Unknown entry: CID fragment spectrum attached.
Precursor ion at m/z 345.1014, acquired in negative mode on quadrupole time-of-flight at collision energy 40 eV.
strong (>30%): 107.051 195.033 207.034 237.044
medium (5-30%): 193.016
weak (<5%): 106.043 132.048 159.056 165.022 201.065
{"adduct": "[M-H]-", "formula": "C18H19ClN2O3", "groups": "amide, benzene ring, aryl chloride", "smiles": "CC(=O)Nc1ccc(Cl)c(C(=O)NCCOc2ccc(C)cc2)c1", "name": "2-chloro-5-acetamido-N-[2-(4-methylphenoxy)ethyl]benzamide"}
